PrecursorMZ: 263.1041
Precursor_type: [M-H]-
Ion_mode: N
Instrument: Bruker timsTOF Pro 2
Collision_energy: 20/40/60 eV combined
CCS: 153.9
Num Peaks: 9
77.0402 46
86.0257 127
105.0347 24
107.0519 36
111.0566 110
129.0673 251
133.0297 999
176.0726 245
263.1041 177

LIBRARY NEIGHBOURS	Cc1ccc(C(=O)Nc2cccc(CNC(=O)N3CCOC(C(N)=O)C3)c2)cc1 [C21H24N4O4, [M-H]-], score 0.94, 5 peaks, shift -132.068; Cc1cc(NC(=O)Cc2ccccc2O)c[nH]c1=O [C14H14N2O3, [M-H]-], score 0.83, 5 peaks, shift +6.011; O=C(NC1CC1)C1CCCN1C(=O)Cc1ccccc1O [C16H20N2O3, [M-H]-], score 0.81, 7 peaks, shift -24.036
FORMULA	C13H16N2O4
FRAGMENTS	176.0726 C10H10NO2-; 133.0297 C8H5O2-; 129.0673 C5H9N2O2-; 111.0566 C5H7N2O-; 86.0257 C3H4NO2-
SMILES	NC(=O)C1CN(C(=O)Cc2ccccc2O)CCO1
